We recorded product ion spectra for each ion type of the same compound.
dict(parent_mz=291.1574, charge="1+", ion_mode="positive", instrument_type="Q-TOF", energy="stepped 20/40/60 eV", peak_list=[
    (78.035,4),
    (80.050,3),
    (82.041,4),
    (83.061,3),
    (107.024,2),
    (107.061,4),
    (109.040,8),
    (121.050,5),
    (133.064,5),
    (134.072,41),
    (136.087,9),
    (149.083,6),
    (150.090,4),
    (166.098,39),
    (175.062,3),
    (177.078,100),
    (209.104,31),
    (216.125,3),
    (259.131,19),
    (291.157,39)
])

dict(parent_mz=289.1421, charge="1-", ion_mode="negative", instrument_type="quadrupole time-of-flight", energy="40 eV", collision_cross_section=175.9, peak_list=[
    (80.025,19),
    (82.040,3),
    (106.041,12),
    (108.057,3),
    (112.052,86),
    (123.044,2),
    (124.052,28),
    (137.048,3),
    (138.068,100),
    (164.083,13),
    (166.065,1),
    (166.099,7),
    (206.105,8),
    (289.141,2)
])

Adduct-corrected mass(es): 290.1501 from 291.1574 as [M+H]+, 290.1494 from 289.1421 as [M-H]-.
1. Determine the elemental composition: C13H18N6O2
2. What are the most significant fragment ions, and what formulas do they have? from the [M+H]+ precursor, 259.131 C12H15N6O+; 166.098 C8H12N3O+; 136.087 C7H10N3+; 134.072 C7H8N3+; 109.040 C5H5N2O+
3. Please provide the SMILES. COCc1nc2n(n1)CCCC2Nc1nc(C2CC2)no1
